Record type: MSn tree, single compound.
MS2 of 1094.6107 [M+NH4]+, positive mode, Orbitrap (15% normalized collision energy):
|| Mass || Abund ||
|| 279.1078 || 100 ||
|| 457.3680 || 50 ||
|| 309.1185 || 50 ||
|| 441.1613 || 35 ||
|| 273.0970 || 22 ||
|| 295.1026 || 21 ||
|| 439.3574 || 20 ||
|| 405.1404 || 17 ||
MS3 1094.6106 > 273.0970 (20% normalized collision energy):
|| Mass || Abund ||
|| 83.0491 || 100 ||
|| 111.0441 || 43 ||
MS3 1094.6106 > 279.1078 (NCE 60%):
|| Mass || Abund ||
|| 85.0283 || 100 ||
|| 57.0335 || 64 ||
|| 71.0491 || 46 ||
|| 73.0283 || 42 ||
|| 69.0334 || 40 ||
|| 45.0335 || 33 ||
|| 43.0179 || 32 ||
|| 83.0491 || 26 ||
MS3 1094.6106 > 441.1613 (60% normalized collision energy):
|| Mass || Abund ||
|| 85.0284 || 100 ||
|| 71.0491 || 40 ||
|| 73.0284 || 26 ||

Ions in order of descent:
C53H92NO22+ -(C41H75NO15)-> C12H17O7+
C53H92NO22+ -(C42H73NO14)-> C11H19O8+
Formula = C53H88O22
Class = Triterpenoids
Np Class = Terpenoids > Triterpenoids > Oleanane triterpenoids
Smiles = C1(OC2OC(CO)C(O)C(O)C2OC2OC(C)C(O)C(O)C2O)COC(OC2CCC3(C)C(CCC4(C)C3CCC35OCC6(CCC(C)(CO)CC63)C(O)CC45C)C2(C)C)C(OC2OC(CO)C(O)C(O)C2O)C1O
Name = ardisicrenoside A
Main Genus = Ardisia
